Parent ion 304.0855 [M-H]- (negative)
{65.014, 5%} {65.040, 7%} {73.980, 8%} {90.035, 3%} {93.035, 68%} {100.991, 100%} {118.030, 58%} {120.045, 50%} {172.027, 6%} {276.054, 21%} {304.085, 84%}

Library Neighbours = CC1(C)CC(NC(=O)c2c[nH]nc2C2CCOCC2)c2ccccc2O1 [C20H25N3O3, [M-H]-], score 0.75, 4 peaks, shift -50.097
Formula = C15H16ClN3O2
Precursor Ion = C15H15ClN3O2-
Neutral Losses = C2H4 (ethylene) to 276.054
Smiles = O1CCC(NC(=O)C(C)n2cc(Cl)cn2)c2ccccc21
Instrument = Orbitrap ID-X, MSn scans merged into one pseudo-MS2
Collision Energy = stepped or merged NCE 20/30/40/60
